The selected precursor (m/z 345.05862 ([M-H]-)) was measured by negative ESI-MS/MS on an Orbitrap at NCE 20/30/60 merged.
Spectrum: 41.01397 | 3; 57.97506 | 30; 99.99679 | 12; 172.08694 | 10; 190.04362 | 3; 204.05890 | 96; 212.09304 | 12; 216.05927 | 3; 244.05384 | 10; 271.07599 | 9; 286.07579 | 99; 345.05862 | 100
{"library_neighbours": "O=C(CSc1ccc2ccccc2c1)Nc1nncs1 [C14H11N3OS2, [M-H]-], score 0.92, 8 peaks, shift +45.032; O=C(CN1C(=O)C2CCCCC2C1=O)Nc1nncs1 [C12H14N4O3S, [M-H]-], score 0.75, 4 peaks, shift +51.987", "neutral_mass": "346.0671", "candidate_formulas": "C11H18ClF2N2O4P (-0.5 ppm), C13H10N6O6 (-0.8 ppm), C14H14N6OS2 (-3.3 ppm), C10H11FN6O7 (-4.1 ppm); 60 CHNOPSFCl formulas within 5 ppm", "formula": "C14H14N6OS2", "groups": "amide, thioether, benzene ring", "smiles": "Cn1c(Cc2ccccc2)nnc1SCC(=O)Nc1nncs1"}
